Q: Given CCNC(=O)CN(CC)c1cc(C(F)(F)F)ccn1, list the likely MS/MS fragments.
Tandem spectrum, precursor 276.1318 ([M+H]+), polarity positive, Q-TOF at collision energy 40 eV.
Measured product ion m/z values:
146.0187 9
148.0380 8
151.0403 4
175.0489 100
175.0525 30
203.0828 28
204.0816 5
